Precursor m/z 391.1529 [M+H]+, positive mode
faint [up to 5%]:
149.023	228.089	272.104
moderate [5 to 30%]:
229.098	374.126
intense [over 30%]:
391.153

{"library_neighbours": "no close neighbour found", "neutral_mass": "390.1440", "formula": "C20H18N6O3", "neutral_losses": "H3N (ammonia) to 374.126", "groups": "amide, methoxy, benzene ring, pyridine, imidazole, pyrimidine", "name": "BAY 61-3606", "smiles": "c1cnc2cc(-c3ccc(OC)c(OC)c3)nc(Nc3ncccc3C(N)=O)n12", "instrument": "Orbitrap ID-X", "collision_energy": "NCE 20"}
